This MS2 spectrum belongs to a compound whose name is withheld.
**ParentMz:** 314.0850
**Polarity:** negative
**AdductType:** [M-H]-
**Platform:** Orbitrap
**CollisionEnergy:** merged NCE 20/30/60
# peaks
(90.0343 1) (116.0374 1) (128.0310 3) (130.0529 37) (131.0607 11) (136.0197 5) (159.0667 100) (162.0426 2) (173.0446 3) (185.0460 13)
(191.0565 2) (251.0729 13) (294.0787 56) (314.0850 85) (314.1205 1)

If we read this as [M-H]-, the neutral should be 314.0850 + 1.0073 = 315.0923 Da.
Even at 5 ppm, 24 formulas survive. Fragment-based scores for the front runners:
C18H10FN5 +0.8 ppm, 89%
C11H18N5O2PS +1.3 ppm, 75%
C15H11F2N5O -2.8 ppm, 97%
C10H14FN7O2S +2.9 ppm, 77%
C7H13ClF3N9 -3.7 ppm, 92%
The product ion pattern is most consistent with C15H11F2N5O (mass error -2.8 ppm, RDBE 12).
What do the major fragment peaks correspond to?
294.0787 C15H9FN5O-, loss of hydrogen fluoride (FH)
185.0460 C9H5N4O-, loss of C6H5F2N
159.0667 C8H7N4-, loss of C7H3F2NO
Fragmentation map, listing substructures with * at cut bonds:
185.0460 *C(=O)Cc1nc(-c2ccccn2)n[nH]1
159.0667 *Cc1nc(-c2ccccn2)n[nH]1
It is N-(2,5-DIFLUOROPHENYL)-2-[3-(PYRIDIN-2-YL)-1H-1,2,4-TRIAZOL-5-YL]ACETAMIDE, C15H11F2N5O; SMILES string O=C(Cc1nc(-c2ccccn2)n[nH]1)Nc1cc(F)ccc1F.
